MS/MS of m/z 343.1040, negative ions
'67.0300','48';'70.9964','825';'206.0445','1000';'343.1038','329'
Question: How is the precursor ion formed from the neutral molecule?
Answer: [M-H]-
Question: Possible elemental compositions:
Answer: C17H17FN4OS (+1.6 ppm), C8H17F5N4O5 (-1.8 ppm), C12H12F4N8 (-2.4 ppm), C14H15F3N4O3 (+4.8 ppm), C19H18ClFN2O (+6.1 ppm); 79 CHNOPSFCl formulas within 10 ppm
Question: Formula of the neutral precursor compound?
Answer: C17H17FN4OS
Question: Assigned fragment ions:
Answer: 206.0445 C11H9FNS-, 67.0300 C3H3N2-
Question: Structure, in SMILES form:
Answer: c1cc(F)ccc1Cc1nc(C)c(C(=O)NCCn2ccnc2)s1
Question: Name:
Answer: 2-[(4-fluorophenyl)methyl]-N-[2-(1H-imidazol-1-yl)ethyl]-4-methyl-1,3-thiazole-5-carboxamide
Question: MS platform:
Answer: Bruker timsTOF Pro 2
Question: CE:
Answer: stepped 20/40/60 eV
Question: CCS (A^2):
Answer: 190.0
